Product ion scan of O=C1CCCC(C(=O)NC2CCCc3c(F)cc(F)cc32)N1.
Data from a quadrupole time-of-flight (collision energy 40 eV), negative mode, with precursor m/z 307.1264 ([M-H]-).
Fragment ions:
141.0668 (1000) [C6H9N2O2-]  123.0560 (513) [C6H7N2O-]  96.0455 (321) [C5H6NO-]  127.0354 (222) [C7H5F2-]  160.0581 (164)  307.1256 (86) [C16H17F2N2O2-]  160.0530 (56)  287.1214 (29) [C16H16FN2O2-]  231.0942 (28) [C13H12FN2O-].
CCS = 173.0
